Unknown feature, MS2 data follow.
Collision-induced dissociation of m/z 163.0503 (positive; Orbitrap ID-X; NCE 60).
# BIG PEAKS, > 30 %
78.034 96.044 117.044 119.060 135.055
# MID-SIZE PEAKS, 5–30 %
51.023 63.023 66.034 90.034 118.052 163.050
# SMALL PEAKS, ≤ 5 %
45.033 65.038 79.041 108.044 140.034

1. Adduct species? [M+H]+
2. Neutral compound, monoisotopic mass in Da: 162.0429
3. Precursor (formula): C8H7N2O2+
4. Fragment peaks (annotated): 135.055 C7H7N2O+; 119.060 C7H7N2+; 117.044 C7H5N2+
5. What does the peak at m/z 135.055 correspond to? C7H7N2O+
6. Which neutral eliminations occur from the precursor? CO (carbon monoxide) to 135.055, CO2 (carbon dioxide) to 119.060, CH2O2 (formic acid (or H2O + CO)) to 117.044
7. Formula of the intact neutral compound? C8H6N2O2
8. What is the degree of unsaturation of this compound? 7
9. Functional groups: carboxylic acid, pyridine, imidazole
10. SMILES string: O=C(O)c1ccn2ccnc2c1
